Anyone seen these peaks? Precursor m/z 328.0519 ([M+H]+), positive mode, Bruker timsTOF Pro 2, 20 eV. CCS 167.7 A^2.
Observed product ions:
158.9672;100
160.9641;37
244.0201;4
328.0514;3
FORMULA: C13H14ClN3O3S
FRAGMENTS: 244.0201 C10H11ClNO2S+, 158.9672 C6H4ClOS+
SMILES: Cc1noc(C2COCCN2C(=O)c2scc(C)c2Cl)n1
